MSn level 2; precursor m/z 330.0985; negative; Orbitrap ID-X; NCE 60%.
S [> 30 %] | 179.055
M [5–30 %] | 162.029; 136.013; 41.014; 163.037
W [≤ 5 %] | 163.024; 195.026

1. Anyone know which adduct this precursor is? [M-H]-
2. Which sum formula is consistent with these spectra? C13H13F4N5O
3. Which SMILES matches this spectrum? Cc1cccc(NC(=O)NC(C)c2nc(C(F)(F)F)n[nH]2)c1F
